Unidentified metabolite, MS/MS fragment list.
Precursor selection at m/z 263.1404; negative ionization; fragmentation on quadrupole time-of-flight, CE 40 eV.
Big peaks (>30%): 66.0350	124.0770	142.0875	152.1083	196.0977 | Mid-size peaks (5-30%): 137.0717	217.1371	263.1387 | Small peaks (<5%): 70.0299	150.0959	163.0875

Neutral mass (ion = [M-H]-): 263.1404 + 1.0073 = 264.1477 Da.
Within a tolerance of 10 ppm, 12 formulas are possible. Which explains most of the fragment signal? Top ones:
C14H20N2O3 +1.1 ppm, 98%
C7H20N8OS -1.5 ppm, 98%
C9H21ClN6O +4.3 ppm, 92%
C8H21N6O2P +5.0 ppm, 98%
C7H17FN8O2 +6.9 ppm, 98%
Fragment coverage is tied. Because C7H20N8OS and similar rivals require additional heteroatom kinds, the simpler C14H20N2O3 is chosen (+1.1 ppm; RDBE 6).
Candidate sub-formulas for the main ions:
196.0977 C10H14NO3-, loss of C4H5N
152.1083 C9H14NO-, loss of C5H5NO2
142.0875 C7H12NO2-, loss of C7H7NO
124.0770 C7H10NO-, loss of C7H9NO2
66.0350 C4H4N-, loss of C10H15NO3
Bond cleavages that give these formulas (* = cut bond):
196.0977 *CCC(=O)NC1CCC(C(=O)O)CC1
152.1083 *CCC(=O)NC1CCC(*)CC1
142.0875 *NC1CCC(C(=O)O)CC1
124.0770 *C(=O)CCn1cccc1
Answer: 4-[3-(1H-pyrrol-1-yl)propanamido]cyclohexane-1-carboxylic acid; C14H20N2O3; O=C(CCn1cccc1)NC1CCC(C(=O)O)CC1
